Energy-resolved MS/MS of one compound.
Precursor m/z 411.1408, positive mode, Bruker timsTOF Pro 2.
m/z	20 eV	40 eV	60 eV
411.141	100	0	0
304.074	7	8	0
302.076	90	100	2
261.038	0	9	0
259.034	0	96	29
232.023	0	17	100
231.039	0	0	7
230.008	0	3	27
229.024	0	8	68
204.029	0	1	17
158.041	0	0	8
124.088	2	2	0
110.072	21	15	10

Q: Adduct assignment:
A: [M+H]+
Q: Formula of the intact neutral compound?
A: C20H19FN6OS
Q: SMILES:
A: c1cc(F)ccc1-c1cc2nc(CN(C)Cc3nnc4n3CCC4)[nH]c(=O)c2s1
